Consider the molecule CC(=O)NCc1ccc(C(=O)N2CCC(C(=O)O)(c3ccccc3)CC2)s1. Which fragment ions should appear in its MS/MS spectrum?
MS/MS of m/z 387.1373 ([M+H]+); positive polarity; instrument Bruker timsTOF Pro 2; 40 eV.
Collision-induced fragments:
# s (30-100%)
97.0110 [C5H5S+] 112.0222 [C5H6NS+] 182.0277 [C8H8NO2S+]
# m (5-30%)
110.9909 [C5H3OS+] 158.0971 [C11H12N+] 204.1029 [C12H14NO2+] 270.0955 [C16H16NOS+] 300.1057 [C17H18NO2S+]
# w (0-5%)
78.0344 [C5H4N+] 140.0174 [C6H6NOS+] 154.0331 [C7H8NOS+] 160.1129 [C11H14N+] 254.1002 [C16H16NS+] 282.0950 [C17H16NOS+] 310.0905 [C18H16NO2S+] 328.1009 [C18H18NO3S+]
